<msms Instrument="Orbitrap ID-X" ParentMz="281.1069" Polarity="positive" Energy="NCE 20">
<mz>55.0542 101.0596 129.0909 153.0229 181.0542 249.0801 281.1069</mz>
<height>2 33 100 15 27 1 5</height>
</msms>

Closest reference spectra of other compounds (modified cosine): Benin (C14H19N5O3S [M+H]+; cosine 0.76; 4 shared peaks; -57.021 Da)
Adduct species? [M+H]+
Formula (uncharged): C12H16N4O2S
Assign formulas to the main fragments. 181.0542 C7H9N4S+, 153.0229 C5H5N4S+, 129.0909 C7H13O2+, 101.0596 C5H9O2+
Anyone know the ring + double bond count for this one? 7
Structural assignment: CCOC(=O)CCC(C)Sc1nc2ncncc2[nH]1
